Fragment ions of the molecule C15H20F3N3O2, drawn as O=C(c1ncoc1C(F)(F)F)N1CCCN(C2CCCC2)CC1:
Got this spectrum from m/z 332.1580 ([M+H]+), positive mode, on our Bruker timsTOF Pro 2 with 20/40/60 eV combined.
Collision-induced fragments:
m/e,norm. int. %
113.999,2.7
163.012,2.5
163.996,41.5
193.023,15.5
207.039,3.9
221.054,21.8
264.097,16.2
332.160,100.0
